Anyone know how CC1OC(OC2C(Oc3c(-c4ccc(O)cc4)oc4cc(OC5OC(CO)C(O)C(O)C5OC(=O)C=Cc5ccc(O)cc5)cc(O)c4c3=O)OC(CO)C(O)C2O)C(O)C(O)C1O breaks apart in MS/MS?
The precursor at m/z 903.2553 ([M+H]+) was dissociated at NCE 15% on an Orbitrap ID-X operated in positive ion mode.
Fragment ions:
strong (>30%): 309.0973 [C15H17O7+]
medium (5-30%): 147.0440 [C9H7O2+] 287.0555 [C15H11O6+] 291.0867 [C15H15O6+]
weak (<5%): 129.0546 [C6H9O3+] 449.1086
